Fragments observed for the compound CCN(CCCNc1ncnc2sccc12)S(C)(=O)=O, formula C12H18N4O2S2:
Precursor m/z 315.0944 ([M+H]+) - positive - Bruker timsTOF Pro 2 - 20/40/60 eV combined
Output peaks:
(108.9987, 2) (124.0093, 4) (135.0015, 4)(C6H3N2S+)
(136.0096, 17)(C6H4N2S+) (136.0431, 7)(C4H10NO2S+) (151.0283, 8)
(152.0290, 6)(C6H6N3S+) (164.0288, 14)(C7H6N3S+) (165.0362, 22)
(178.0443, 20)(C8H8N3S+) (192.0599, 14)(C9H10N3S+) (315.0953, 100)(C12H19N4O2S2+)
